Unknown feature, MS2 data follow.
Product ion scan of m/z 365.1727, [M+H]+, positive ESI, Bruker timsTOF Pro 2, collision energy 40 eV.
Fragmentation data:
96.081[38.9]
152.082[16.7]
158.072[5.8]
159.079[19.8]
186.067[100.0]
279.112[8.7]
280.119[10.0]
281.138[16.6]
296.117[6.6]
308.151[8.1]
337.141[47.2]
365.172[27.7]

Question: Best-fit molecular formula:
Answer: C19H20N6O2
Question: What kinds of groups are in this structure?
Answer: amide; benzene ring; pyrrolidine
Question: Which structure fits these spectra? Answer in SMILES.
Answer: Cc1nnc(C23CCC2CCN3C(=O)Cc2ccc(-n3cnnc3)cc2)o1
